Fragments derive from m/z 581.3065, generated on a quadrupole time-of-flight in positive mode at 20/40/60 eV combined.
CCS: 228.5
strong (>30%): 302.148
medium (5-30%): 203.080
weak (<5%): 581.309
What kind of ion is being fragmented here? [2M+Na]+
Monoisotopic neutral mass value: 279.1583
What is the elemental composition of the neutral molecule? C14H21N3O3
Formula, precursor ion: C28H42N6NaO6+
Main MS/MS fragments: 302.148 C14H21N3NaO3+
2D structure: CCN(CCC(=O)O)C(=O)c1ccn(C2CCCC2)n1
Structure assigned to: 3-[1-(1-cyclopentyl-1H-pyrazol-3-yl)-N-ethylformamido]propanoic acid
